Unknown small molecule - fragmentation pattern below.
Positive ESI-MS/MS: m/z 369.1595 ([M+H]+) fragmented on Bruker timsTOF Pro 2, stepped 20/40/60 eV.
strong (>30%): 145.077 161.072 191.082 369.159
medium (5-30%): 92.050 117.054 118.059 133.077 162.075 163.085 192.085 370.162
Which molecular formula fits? C16H24N4O4S
Connectivity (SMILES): CC1CN(C(=O)c2cccnc2N2CCOCC2)CCN1S(C)(=O)=O
